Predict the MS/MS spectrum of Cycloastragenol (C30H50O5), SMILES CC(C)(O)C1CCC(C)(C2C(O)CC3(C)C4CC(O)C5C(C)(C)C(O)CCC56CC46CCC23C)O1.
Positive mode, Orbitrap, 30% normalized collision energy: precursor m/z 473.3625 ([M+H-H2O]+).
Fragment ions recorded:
71.0489 75
95.0855 46
97.1009 66
107.0853 152
109.1010 108
121.1009 35
123.1167 146
125.0959 383
127.1117 70
135.1167 32
141.1273 50
143.1066 999
147.1167 51
159.1166 28
171.1167 34
173.1329 37
185.1325 65
187.1486 29
215.1801 58
